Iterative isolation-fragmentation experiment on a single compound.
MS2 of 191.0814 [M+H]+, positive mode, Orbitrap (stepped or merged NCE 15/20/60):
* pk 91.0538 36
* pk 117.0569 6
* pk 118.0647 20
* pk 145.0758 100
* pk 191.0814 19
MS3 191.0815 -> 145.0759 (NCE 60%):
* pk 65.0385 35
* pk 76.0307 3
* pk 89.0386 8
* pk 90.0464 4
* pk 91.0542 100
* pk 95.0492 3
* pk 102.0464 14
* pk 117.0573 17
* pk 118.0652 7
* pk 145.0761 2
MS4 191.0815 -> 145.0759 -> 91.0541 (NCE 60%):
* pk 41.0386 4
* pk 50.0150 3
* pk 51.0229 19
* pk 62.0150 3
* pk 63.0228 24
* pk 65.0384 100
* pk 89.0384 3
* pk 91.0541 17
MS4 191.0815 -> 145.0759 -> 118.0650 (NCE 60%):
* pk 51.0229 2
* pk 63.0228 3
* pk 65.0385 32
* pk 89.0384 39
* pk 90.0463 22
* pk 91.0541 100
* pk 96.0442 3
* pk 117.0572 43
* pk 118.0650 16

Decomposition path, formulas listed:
C10H11N2O2+ -(CH2O2)-> C9H9N2+ -(C2H2N2)-> C7H7+
C10H11N2O2+ -(CH2O2)-> C9H9N2+ -(CHN)-> C8H8N+
{"formula": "C10H10N2O2", "smiles": "Cn1nc(CC(=O)O)c2ccccc21", "name": "2-(1-methyl-1H-indazol-3-yl)acetic acid"}
